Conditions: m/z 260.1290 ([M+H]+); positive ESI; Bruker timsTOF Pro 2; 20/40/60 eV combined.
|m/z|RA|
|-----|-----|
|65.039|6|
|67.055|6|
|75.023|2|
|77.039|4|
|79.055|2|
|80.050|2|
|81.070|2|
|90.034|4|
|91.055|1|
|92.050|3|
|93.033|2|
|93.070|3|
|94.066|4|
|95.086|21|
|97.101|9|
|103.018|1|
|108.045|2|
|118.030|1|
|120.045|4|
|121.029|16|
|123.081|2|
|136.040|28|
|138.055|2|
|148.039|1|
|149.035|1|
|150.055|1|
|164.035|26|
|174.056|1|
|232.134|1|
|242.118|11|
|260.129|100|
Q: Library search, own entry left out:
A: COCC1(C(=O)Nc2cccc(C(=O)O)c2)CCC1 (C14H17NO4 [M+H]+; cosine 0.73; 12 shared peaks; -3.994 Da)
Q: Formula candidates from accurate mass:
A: C10H20F3NOS (-0.2 ppm), C15H17NO3 (+3.4 ppm), C9H18N5O2P (+7.4 ppm); 14 CHNOPSFCl formulas within 10 ppm
Q: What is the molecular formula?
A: C15H17NO3
Q: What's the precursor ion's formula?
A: C15H18NO3+
Q: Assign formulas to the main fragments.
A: 242.118 C15H16NO2+; 164.035 C8H6NO3+; 136.040 C7H6NO2+; 121.029 C7H5O2+; 95.086 C7H11+
Q: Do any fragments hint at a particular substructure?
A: 77.039 = phenyl
Q: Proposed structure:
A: O=C(O)c1cccc(NC(=O)C2CCC=CCC2)c1
Q: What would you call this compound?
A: 3-(cyclohept-4-ene-1-amido)benzoic acid
